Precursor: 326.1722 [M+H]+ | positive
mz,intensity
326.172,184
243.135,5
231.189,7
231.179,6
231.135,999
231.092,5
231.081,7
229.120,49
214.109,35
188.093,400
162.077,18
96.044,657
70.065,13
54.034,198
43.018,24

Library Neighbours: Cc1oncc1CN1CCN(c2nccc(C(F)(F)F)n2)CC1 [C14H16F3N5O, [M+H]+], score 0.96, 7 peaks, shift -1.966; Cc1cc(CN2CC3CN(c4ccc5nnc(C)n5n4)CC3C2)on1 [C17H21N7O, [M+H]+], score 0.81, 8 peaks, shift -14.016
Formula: C16H19N7O
Rdbe: 11
Smiles: Cc1oncc1CN1CCN(c2cc(-n3cccn3)ncn2)CC1
Instrument: Orbitrap ID-X
Collision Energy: 30% (normalized)
